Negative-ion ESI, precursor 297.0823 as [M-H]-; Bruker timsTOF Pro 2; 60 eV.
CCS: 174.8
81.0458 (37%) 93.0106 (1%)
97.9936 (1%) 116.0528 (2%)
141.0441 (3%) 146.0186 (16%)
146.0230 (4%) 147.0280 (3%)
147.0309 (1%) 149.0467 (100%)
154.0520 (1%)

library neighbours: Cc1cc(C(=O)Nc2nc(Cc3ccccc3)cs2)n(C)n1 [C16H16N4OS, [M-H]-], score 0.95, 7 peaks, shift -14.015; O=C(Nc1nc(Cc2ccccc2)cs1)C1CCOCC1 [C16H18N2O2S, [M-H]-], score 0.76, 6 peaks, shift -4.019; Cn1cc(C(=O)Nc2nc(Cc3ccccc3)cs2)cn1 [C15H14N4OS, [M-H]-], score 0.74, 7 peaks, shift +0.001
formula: C15H14N4OS
precursor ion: C15H13N4OS-
rdbe: 11
smiles: Cn1nccc1C(=O)Nc1nc(Cc2ccccc2)cs1
